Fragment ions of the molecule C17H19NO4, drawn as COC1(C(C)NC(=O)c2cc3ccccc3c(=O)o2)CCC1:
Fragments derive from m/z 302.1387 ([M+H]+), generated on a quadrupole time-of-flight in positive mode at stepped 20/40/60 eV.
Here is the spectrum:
79.054:19 81.070:71 89.039:100 117.034:26 145.029:82 173.024:14 190.050:48 270.113:72
